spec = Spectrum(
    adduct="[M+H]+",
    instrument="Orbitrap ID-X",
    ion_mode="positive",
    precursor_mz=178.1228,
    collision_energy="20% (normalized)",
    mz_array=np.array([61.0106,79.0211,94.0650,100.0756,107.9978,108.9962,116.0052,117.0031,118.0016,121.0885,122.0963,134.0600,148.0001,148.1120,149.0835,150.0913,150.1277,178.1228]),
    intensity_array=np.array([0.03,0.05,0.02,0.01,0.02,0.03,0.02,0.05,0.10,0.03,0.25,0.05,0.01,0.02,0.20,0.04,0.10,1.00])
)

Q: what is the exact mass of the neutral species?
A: 177.1154
Q: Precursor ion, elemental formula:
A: C11H16NO+
Q: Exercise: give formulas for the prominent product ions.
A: 150.1277 C10H16N+; 150.0913 C9H12NO+; 149.0835 C9H11NO+; 134.0600 C8H8NO+; 122.0963 C8H12N+
Q: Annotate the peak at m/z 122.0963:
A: C8H12N+
Q: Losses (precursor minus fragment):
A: CO (carbon monoxide) to 150.1277, C2H4 (ethylene) to 150.0913
Q: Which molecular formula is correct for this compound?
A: C11H15NO
Q: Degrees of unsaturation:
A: 5
Q: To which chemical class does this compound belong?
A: Benzenoids > Benzene and substituted derivatives > Benzoyl derivatives
Q: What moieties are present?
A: aldehyde; aniline nitrogen; benzene ring
Q: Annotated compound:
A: 4-(Diethylamino)benzaldehyde
Q: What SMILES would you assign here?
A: CCN(CC)c1ccc(C=O)cc1
